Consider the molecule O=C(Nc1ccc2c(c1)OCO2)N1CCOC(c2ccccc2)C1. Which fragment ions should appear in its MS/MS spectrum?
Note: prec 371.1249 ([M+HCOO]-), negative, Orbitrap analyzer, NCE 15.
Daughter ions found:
mz: 44.9976,162.0918,325.1194
rel. int.: 7,7,100
label: CHO2-,C10H12NO-,C18H17N2O4-
